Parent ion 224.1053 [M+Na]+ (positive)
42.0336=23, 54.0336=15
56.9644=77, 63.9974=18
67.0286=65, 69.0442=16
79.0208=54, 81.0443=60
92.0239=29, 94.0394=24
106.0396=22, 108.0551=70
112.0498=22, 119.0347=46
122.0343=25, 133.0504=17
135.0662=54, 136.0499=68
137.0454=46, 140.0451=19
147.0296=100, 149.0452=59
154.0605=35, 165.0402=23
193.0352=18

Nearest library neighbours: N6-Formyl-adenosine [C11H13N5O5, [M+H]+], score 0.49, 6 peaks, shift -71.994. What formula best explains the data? C13H15NO. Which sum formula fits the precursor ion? C13H15NNaO+. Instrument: Orbitrap ID-X. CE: 60% (normalized).
